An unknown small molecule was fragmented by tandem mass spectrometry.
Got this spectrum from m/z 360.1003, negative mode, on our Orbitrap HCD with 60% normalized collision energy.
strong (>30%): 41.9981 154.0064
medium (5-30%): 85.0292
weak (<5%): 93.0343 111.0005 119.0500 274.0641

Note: [M-H]- assumed; M = 360.1003 + 1.0073 = 361.1076 Da.
Formula: C19H20ClNO4, -1.4 ppm, RDBE 10 (one of 49 candidates at 5 ppm).
Fragment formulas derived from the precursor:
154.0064 C7H5ClNO-, loss of C12H14O3
111.0005 C6H4Cl-, loss of C13H15NO4
85.0292 C4H5O2-, loss of C15H14ClNO2
41.9981 CNO-, loss of C18H19ClO3; cyanate
Fragment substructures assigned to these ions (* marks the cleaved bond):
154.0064 *NC(=O)c1ccc(Cl)cc1
111.0005 *c1ccc(Cl)cc1
85.0292 *C(C)(C)C(=O)O
Can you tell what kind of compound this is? Benzene and substituted derivatives / Phenoxyacetic acid derivatives
Final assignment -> bezafibrate, C19H20ClNO4, CC(C)(Oc1ccc(CCNC(=O)c2ccc(Cl)cc2)cc1)C(=O)O
